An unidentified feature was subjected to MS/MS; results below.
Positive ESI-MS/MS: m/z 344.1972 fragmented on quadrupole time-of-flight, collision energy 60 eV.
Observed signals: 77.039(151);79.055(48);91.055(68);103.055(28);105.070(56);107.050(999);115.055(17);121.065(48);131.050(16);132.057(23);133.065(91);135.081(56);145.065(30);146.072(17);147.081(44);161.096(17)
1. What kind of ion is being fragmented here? [M+H]+
2. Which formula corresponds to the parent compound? C19H25N3O3
3. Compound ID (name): 4-[2-(4-ethoxyphenyl)ethyl]-1-(5-methyl-1,2,4-oxadiazole-3-carbonyl)piperidine
4. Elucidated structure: N1(C(=O)c2noc(C)n2)CCC(CCc2ccc(OCC)cc2)CC1
